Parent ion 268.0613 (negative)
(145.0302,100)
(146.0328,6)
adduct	[M-H]-
formula	C15H11NO4
smiles	O=C(NCc1ccco1)c1cc(=O)c2ccccc2o1
instrument	Bruker timsTOF Pro 2
collision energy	stepped 20/40/60 eV
ccs	163.5
